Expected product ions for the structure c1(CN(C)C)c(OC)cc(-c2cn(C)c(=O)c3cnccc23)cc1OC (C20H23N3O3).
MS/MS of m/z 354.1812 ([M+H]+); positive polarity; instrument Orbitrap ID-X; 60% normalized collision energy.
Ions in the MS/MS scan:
# mz,RA (%),assignment
309.1238,2,C18H17N2O3+
264.0897,62,C16H12N2O2+
263.0808,3,C16H11N2O2+
251.1188,3,C16H15N2O+
249.1025,53,C16H13N2O+
248.0949,6,C16H12N2O+
247.0878,3,C16H11N2O+
236.0948,12,C15H12N2O+
235.0870,22,C15H11N2O+
234.0791,100,C15H10N2O+
233.0712,4,C15H9N2O+
224.1073,3,
221.0711,18,
210.0914,2,
208.1002,2,
208.0765,2,
206.0842,6,
197.0714,3,
194.0964,3,
180.0812,4,
